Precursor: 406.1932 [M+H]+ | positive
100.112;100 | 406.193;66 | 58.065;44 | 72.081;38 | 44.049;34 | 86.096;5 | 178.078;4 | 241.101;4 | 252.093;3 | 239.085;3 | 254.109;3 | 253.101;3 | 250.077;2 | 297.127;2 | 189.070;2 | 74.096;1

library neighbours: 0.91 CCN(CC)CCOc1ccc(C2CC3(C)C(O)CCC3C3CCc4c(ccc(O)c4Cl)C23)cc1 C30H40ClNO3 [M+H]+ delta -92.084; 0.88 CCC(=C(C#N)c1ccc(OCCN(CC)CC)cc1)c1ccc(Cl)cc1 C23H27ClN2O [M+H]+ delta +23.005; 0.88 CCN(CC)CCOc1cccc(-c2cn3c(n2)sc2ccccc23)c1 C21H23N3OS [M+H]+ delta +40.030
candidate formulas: C26H28ClNO (0.0 ppm), C17H34Cl2FNO4 (+2.5 ppm), C16H28FN5O4S (+3.3 ppm); 52 CHNOPSFCl formulas within 5 ppm
formula: C26H28ClNO
fragments: 100.112 C6H14N+; 86.096 C5H12N+; 72.081 C4H10N+; 58.065 C3H8N+; 44.049 C2H6N+
class: Stilbenes
smiles: CCN(CC)CCOc1ccc(C(=C(Cl)c2ccccc2)c2ccccc2)cc1
name: Enclomiphene
instrument: Orbitrap ID-X, MSn scans merged into one pseudo-MS2
collision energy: NCE 20/40/45/60 merged
